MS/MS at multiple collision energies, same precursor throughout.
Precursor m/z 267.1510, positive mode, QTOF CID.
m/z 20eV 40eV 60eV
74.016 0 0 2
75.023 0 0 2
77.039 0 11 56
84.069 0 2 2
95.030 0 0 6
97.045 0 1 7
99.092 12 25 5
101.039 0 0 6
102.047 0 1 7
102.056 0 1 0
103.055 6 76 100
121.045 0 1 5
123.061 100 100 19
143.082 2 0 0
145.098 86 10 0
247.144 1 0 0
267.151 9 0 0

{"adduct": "[M+H]+", "fragments": "145.098 C6H13N2O2+, 123.061 C8H8F+, 99.092 C5H11N2+", "formula": "C14H19FN2O2", "smiles": "CC(c1ccc(F)cc1)N1CCN(CC(=O)O)CC1"}
